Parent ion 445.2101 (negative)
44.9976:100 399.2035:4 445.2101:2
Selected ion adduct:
[M+HCOO]-
Candidate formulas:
C14H25F5N8 (-0.8 ppm), C17H35F2N2O2PS (-1.5 ppm), C21H28N4O4 (+2.1 ppm), C19H25FN8O (-4.1 ppm), C16H29ClN8O2 (+4.2 ppm); 40 CHNOPSFCl formulas within 5 ppm
Best-fit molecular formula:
C21H28N4O4
Precursor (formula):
C22H29N4O6-
In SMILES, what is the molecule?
COc1cc(CNC(=O)CC2CCN(c3ccnc(OC)n3)CC2)cc(OC)c1
Which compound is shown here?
N-[(3,5-DIMETHOXYPHENYL)METHYL]-2-[1-(2-METHOXYPYRIMIDIN-4-YL)PIPERIDIN-4-YL]ACETAMIDE
Instrument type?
Orbitrap ID-X
CE:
NCE 15%
